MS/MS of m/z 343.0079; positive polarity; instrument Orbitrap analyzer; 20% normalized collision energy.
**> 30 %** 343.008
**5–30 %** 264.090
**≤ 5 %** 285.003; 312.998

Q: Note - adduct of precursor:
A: [M+H]+
Q: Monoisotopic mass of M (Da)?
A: 342.0004
Q: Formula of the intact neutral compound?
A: C16H11BrN2O2
Q: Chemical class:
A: Pyrazoles
Q: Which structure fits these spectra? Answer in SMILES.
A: Brc1cccc(-c2cc(-c3ccc4c(c3)OCO4)[nH]n2)c1
